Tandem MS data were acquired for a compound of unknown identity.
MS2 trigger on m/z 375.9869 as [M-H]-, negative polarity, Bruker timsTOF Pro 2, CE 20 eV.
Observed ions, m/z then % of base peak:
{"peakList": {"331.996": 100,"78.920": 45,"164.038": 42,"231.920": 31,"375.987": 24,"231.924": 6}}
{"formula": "C13H16BrNO5S", "smiles": "Cc1c(C(=O)O)cc(Br)cc1S(=O)(=O)N1CCOC(C)C1"}
